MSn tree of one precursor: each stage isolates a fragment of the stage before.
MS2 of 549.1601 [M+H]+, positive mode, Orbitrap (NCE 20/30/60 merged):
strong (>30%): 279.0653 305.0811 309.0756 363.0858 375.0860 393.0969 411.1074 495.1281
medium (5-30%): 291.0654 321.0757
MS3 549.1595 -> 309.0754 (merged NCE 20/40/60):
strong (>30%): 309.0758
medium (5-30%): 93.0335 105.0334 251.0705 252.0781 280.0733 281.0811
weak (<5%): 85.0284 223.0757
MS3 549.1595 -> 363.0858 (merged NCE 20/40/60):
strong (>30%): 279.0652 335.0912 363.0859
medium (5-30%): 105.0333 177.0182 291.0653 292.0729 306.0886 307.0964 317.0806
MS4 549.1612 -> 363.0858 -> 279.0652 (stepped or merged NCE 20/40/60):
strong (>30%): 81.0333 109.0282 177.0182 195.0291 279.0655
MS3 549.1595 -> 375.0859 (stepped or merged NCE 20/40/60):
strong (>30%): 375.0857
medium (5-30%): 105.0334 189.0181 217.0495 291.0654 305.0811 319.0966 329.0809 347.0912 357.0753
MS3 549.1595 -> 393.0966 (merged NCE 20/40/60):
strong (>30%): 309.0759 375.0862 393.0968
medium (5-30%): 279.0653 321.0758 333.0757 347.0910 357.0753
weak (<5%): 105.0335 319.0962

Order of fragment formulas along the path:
C26H29O13+ -(C8H16O8)-> C18H13O5+
C26H29O13+ -(C5H14O7)-> C21H15O6+ -(C4H4O2)-> C17H11O4+
C26H29O13+ -(C4H14O7)-> C22H15O6+
C26H29O13+ -(C4H12O6)-> C22H17O7+
Anyone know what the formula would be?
C26H28O13
Likely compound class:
Phenylpropanoids and polyketides / Flavonoids
Biosynthetic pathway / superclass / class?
Shikimates and Phenylpropanoids / Flavonoids / Flavones
Proper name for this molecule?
Chrysin 6-C-arabinoside 8-C-glucoside
SMILES:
O=c1cc(-c2ccccc2)oc2c(C3OC(CO)C(O)C(O)C3O)c(O)c(C3OCC(O)C(O)C3O)c(O)c12
